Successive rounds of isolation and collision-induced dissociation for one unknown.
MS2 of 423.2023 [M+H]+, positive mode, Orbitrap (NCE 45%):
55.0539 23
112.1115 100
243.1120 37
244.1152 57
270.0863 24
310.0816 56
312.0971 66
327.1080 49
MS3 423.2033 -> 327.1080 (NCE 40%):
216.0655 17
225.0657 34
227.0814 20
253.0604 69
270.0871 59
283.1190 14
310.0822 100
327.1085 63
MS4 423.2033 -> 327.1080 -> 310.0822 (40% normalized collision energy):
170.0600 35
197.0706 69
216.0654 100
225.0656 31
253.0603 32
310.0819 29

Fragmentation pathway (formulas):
C23H27N4O4+ -(C7H12)-> C16H15N4O4+ -(H3N)-> C16H12N3O4+
FORMULA: C23H26N4O4
SMILES: COc1ccc(-n2c(=O)n(C)c(=O)c3cc(C(=O)NC4CCCCCC4)cnc32)cc1
NAME: N-CYCLOHEPTYL-1-(4-METHOXYPHENYL)-3-METHYL-2,4-DIOXO-1H,2H,3H,4H-PYRIDO[2,3-D]PYRIMIDINE-6-CARBOXAMIDE
